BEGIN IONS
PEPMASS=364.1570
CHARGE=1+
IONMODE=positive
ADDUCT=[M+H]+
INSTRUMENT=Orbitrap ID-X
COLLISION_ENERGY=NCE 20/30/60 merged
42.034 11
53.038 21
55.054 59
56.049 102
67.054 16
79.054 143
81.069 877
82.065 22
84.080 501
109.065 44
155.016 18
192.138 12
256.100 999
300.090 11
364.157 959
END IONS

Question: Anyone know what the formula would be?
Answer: C19H25NO4S
Question: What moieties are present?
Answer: amide; methoxy; benzene ring; piperidine
Question: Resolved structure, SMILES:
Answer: COc1ccc(S(=O)(=O)C2CCN(C(=O)C3CC=CCC3)CC2)cc1
